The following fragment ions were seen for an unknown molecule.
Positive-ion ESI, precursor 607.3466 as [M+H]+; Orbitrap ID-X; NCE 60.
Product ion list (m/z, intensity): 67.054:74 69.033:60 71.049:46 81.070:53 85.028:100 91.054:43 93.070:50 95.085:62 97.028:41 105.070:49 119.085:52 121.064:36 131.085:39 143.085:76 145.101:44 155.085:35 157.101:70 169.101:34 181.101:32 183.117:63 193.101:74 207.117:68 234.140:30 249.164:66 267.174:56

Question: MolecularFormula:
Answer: C33H50O10
Question: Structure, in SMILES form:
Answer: C=C(CCC1=C(C)C2C(CC3C4CC=C5CC(O)CC(O)C5(C)C4C(O)CC32C)O1)COC1OC(CO)C(O)C(O)C1O
Question: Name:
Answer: (1beta,3beta,9xi,11alpha,14xi)-1,3,11-Trihydroxyfurosta-5,20(22),25-trien-27-yl beta-D-glucopyranoside
